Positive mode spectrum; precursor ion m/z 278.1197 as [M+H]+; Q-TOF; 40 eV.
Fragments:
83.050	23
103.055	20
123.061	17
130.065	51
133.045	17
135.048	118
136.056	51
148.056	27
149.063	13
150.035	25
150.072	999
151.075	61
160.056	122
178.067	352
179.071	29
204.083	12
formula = C15H16FNO3
smiles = O=C(O)C1Cc2cc(F)ccc2N(C(=O)C2CCC2)C1
name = 1-cyclobutanecarbonyl-6-fluoro-1,2,3,4-tetrahydroquinoline-3-carboxylic acid
